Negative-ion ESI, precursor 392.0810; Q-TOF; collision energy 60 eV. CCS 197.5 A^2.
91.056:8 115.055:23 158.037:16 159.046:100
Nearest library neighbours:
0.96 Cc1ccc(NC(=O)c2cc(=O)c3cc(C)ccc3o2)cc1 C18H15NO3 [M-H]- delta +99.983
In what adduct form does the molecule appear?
[M-H]-
Best-fit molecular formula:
C21H16ClN3O3
Key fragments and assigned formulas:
159.046 C10H7O2-; 115.055 C9H7-; 91.056 C7H7-
Deduced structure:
Cc1ccc2oc(C(=O)Nc3ccnn3Cc3ccc(Cl)cc3)cc(=O)c2c1
